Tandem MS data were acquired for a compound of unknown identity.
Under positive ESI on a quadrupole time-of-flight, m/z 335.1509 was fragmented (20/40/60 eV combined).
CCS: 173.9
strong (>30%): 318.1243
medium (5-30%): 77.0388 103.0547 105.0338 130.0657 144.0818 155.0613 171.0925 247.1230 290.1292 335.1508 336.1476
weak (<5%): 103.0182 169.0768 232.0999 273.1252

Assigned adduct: [M+H]+. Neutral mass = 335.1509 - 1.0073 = 334.1436 Da.
57 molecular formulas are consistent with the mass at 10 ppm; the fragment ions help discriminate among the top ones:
C16H19FN4O3 -1.5 ppm, 96%
C19H18N4O2 +1.9 ppm, 96%
C9H16F2N10O2 +3.1 ppm, 96%
Tie-break: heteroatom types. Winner C19H18N4O2 (+1.9 ppm, RDBE 13); runner-up C16H19FN4O3 needs more element kinds.
Top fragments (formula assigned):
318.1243 C19H16N3O2+, loss of ammonia (H3N)
290.1292 C18H16N3O+, loss of formamide (or NH3 + CO) (CH3NO)
273.1252 C18H15N3+, loss of CH4NO2
171.0925 C11H11N2+, loss of C8H8N2O2
155.0613 C10H7N2+, loss of C9H12N2O2
105.0338 C7H5O+, loss of C12H14N4O; benzoyl
77.0388 C6H5+, loss of C13H14N4O2; phenyl
Structure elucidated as n1cc(-c2cccc(CNC(=O)c3ccc(C(N)=O)cc3)c2)cn1C; its formula is C19H18N4O2.
